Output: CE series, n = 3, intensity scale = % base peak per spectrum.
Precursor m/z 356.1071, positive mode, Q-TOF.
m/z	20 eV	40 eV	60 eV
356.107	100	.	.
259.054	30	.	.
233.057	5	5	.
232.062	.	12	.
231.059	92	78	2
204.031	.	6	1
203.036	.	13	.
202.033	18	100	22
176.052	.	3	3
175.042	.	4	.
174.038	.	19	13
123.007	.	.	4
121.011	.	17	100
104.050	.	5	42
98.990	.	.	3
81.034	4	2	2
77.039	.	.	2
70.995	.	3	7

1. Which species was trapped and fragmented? [M+H]+
2. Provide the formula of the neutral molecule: C18H17N3O3S
3. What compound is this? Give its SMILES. Cc1nc(-c2ccccc2)sc1C(=O)NCC(=O)NCc1ccco1
